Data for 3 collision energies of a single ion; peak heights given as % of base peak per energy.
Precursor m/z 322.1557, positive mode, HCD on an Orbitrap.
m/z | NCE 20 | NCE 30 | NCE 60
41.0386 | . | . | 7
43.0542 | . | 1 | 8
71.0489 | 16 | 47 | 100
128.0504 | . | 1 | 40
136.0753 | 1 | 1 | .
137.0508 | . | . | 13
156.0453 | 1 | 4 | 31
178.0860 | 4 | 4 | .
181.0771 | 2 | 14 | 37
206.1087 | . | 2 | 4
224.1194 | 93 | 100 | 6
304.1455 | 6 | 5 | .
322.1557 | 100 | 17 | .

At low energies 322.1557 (C16H21FN3O3+) dominates the spectrum; 71.0489 (C4H7O+) does so at high energies.
{"adduct": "[M+H]+", "fragments": "224.1194 C11H15FN3O+, 181.0771 C9H10FN2O+, 137.0508 C7H6FN2+, 71.0489 C4H7O+", "formula": "C16H20FN3O3", "smiles": "C(=O)(c1ncc(C)cc1F)N1CCN(C(=O)C2CCCO2)CC1"}
